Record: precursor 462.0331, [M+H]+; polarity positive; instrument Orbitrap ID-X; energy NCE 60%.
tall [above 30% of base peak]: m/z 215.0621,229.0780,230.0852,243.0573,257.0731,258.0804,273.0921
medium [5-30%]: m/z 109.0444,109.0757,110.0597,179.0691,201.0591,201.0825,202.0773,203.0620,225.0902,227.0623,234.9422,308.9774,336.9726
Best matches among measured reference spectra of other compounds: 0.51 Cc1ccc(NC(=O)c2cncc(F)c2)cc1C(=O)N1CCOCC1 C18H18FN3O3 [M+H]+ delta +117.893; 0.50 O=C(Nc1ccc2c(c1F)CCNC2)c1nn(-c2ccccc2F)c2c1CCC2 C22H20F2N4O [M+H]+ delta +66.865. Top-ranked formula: C16H17FIN3O4. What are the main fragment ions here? 258.0804 C14H11FN2O2+, 257.0731 C14H10FN2O2+, 229.0780 C13H10FN2O+. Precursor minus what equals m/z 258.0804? C2H7INO2. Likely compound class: Pyridinecarboxylic acids and derivatives. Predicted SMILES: Cc1cc(C(=O)NOCCO)c(Nc2ccc(I)cc2F)n(C)c1=O.
